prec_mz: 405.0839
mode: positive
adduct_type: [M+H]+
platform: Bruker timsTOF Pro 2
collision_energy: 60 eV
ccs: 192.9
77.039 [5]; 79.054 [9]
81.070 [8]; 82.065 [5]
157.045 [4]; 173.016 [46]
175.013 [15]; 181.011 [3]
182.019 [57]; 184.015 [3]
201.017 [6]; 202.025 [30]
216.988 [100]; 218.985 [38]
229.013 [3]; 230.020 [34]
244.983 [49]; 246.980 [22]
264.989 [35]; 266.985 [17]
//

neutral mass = 404.0762
precursor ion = C20H19ClFN2O2S+
formula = C20H18ClFN2O2S
groups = amide, lactam, benzene ring, aryl fluoride, aryl chloride
smiles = O=C1CC2(CN1)CC(NC(=O)c1c(F)cccc1Sc1ccc(Cl)cc1)C2
name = 2-[(4-chlorophenyl)sulfanyl]-6-fluoro-N-{7-oxo-6-azaspiro[3.4]octan-2-yl}benzamide
